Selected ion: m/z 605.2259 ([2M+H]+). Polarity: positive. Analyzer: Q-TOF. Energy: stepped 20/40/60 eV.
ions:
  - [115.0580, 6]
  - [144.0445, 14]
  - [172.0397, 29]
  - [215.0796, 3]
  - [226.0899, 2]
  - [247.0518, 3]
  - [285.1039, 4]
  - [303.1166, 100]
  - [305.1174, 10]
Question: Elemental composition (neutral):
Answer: C16H18N2O2S
Question: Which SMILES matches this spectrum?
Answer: CC1(C)CN(C(=O)c2cc3ccccc3c(=O)[nH]2)CCS1
Question: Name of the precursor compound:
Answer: 3-(2,2-dimethylthiomorpholine-4-carbonyl)-1,2-dihydroisoquinolin-1-one
